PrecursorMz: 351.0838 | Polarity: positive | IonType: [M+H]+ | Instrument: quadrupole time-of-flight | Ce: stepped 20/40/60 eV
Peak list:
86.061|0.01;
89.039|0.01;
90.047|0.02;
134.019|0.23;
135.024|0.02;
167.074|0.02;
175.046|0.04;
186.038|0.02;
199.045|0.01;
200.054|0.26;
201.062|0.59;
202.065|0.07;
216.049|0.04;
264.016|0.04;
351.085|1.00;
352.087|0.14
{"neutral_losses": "C4H9NO (morpholine) to 264.016", "formula": "C16H18N2O3S2", "groups": "sulfonamide, benzene ring, morpholine, thiazole", "smiles": "c1cc(-c2csc(C3CC3)n2)ccc1S(=O)(=O)N1CCOCC1"}
